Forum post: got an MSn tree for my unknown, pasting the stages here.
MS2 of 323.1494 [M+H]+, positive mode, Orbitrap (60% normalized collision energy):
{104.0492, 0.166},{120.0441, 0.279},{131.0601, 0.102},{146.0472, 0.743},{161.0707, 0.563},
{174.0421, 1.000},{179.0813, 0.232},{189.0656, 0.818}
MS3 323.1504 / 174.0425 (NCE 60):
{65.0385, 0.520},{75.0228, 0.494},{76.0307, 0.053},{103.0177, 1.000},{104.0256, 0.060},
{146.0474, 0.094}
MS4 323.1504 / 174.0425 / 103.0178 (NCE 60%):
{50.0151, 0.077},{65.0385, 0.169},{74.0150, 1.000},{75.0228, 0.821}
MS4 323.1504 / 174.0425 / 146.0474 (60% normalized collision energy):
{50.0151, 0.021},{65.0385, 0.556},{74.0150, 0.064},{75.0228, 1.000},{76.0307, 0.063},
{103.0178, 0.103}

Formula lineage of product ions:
C18H19N4O2+, minus C9H13N2 gives C9H6N2O2+, minus CO gives C8H6N2O+
Question: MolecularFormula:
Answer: C18H18N4O2
Question: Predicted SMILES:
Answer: COc1c2ccc(C(=O)N3CCCc4cnccc43)cc2nn1C
